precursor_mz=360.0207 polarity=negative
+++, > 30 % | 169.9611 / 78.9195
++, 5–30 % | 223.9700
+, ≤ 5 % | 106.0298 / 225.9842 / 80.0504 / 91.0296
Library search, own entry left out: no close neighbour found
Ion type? [M-H]-
Uncharged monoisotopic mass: 361.0287
What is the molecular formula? C13H12BrN7O
Predicted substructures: amide; benzene ring; aryl bromide
What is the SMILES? O=C(CCNc1ccc2nnnn2n1)Nc1ccc(Br)cc1
Instrument: Bruker timsTOF Pro 2
Energy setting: 40 eV
Collision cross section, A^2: 176.7
